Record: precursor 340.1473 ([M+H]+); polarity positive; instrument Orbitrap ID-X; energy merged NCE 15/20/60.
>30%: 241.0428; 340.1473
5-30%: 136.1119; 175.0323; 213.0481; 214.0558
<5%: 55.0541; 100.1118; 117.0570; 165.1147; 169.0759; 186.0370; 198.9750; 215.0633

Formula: C19H21N3OS
Deduced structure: CC1CCN(C(=O)Cc2csc3nc(-c4ccccc4)cn23)CC1
